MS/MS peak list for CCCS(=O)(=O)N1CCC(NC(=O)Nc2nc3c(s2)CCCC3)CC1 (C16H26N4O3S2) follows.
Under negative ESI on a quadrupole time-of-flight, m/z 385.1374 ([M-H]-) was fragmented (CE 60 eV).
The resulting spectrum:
large (> 30 %) at m/z 153.0493 [C7H9N2S-], 119.0601.
medium (5–30 %) at m/z 126.0378 [C6H8NS-].
small (≤ 5 %) at m/z 79.9805 [H2NO2S-].
CCS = 208.9
